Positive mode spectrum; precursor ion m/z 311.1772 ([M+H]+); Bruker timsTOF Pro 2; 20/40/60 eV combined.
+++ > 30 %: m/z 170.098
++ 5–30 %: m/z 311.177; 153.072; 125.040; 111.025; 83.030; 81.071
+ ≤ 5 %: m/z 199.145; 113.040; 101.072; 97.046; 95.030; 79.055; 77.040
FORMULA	C16H23FN2O3
FRAGMENTS	170.098 C9H13FNO+, 153.072 C9H10FO+, 125.040 C7H6FO+, 111.025 C6H4FO+, 97.046 C6H6F+, 83.030 C5H4F+, 81.071 C6H9+
SMILES	CC(COc1ccccc1F)NC(=O)NC1CCC(O)CC1
NAME	3-[1-(2-fluorophenoxy)propan-2-yl]-1-(4-hydroxycyclohexyl)urea
